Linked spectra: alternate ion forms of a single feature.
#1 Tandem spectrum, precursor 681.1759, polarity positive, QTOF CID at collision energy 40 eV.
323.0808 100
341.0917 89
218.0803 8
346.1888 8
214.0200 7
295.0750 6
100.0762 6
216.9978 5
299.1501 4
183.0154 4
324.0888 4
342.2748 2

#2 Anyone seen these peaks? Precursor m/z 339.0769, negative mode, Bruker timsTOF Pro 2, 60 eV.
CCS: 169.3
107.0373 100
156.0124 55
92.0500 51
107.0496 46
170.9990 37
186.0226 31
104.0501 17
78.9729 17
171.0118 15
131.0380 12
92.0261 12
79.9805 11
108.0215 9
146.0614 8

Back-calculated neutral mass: 340.0843 from 681.1759 as [2M+H]+; 340.0842 from 339.0769 as [M-H]-.
- Top-ranked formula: C13H16N4O5S
- Product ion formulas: from the [2M+H]+ precursor, 341.0917 C13H17N4O5S+; 323.0808 C13H15N4O4S+
- Best-matching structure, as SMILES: CCn1cc(CNS(=O)(=O)c2ccc(OC)c(C(=O)O)c2)nn1
